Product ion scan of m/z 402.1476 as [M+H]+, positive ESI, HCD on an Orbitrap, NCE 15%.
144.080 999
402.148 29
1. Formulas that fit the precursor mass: C20H23N3O4S (-1.5 ppm), C14H26Cl2FN5O3 (+1.6 ppm), C20H29ClFNS2 (-2.7 ppm), C15H26F2NO7P (-2.9 ppm), C9H24F4N7O2PS (+4.3 ppm); 70 CHNOPSFCl formulas within 5 ppm
2. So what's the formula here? C20H23N3O4S
3. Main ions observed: 144.080 C10H10N+
4. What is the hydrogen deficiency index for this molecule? 11
5. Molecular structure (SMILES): CCOc1ccc(NC(C)=O)cc1S(=O)(=O)NCCc1c[nH]c2ccccc12
